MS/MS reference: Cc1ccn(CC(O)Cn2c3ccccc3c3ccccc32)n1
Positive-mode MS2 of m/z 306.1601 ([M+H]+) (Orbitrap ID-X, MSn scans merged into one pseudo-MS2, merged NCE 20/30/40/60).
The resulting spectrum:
95.0603 24 C5H7N2+
139.0865 100 C7H11N2O+
152.0620 34
180.0808 85 C13H10N+
204.0808 16 C15H10N+
206.0965 47 C15H12N+
288.1497 35 C19H18N3+
306.1602 95 C19H20N3O+
